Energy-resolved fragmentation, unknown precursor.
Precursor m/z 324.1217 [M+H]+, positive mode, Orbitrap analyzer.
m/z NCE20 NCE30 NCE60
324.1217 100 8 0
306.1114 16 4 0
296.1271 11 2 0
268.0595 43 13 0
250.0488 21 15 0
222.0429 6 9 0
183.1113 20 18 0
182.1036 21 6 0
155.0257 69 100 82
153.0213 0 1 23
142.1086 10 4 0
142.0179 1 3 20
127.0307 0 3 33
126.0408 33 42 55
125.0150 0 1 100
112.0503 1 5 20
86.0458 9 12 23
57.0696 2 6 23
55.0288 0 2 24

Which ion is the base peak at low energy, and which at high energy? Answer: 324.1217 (C14H19ClN5O2+) and 125.0150 (C7H6Cl+), respectively.
Give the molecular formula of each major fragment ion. 306.1114 C14H17ClN5O+; 296.1271 C13H19ClN5O+; 268.0595 C10H11ClN5O2+; 250.0488 C10H9ClN5O+; 183.1113 C7H13N5O+; 182.1036 C7H12N5O+; 155.0257 C8H8ClO+; 142.0179 C7H7ClO+. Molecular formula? C14H18ClN5O2. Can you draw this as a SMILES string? CCCCn1nnc(NC(=O)COc2ccc(Cl)cc2C)n1.
